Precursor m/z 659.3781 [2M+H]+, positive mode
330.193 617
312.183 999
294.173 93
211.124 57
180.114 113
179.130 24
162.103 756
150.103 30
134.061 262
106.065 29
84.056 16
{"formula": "C17H23N5O2", "precursor_ion": "C34H47N10O4+", "fragments": "330.193 C17H24N5O2+, 312.183 C17H22N5O+, 180.114 C9H14N3O+, 162.103 C9H12N3+, 134.061 C8H8NO+", "smiles": "CCc1cncc(C(=O)NCC2CC(c3nncn3C)CC2O)c1", "name": "5-ethyl-N-{[(1R,2R,4S)-2-hydroxy-4-(4-methyl-4H-1,2,4-triazol-3-yl)cyclopentyl]methyl}pyridine-3-carboxamide", "instrument": "Bruker timsTOF Pro 2", "collision_energy": "60 eV", "ccs": "246.9"}
